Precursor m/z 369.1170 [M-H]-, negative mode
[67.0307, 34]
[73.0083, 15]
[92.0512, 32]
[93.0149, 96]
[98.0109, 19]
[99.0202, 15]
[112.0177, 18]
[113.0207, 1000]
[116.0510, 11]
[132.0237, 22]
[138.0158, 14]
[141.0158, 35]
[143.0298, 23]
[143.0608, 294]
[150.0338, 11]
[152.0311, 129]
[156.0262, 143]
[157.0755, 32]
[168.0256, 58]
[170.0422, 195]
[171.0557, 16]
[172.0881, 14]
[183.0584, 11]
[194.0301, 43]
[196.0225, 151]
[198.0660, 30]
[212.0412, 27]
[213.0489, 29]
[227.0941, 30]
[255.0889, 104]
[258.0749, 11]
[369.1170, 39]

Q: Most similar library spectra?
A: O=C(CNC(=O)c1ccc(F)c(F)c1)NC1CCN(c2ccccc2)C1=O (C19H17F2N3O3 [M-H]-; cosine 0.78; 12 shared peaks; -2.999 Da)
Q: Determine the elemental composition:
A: C19H16F2N4O2
Q: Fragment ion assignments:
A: 255.0889 C13H11N4O2-, 196.0225 C9H4F2NO2-, 170.0422 C8H6F2NO-, 156.0262 C7H4F2NO-, 152.0311 C8H4F2N-, 143.0608 C9H7N2-, 113.0207 C6H3F2-, 93.0149 C6H2F-
Q: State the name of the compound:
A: 2-[(3,4-difluorophenyl)formamido]-N-{[2-(1H-imidazol-1-yl)phenyl]methyl}acetamide
Q: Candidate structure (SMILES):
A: O=C(CNC(=O)c1ccc(F)c(F)c1)NCc1ccccc1-n1ccnc1
Q: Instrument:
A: Bruker timsTOF Pro 2
Q: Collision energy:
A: 40 eV
Q: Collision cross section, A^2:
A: 194.8
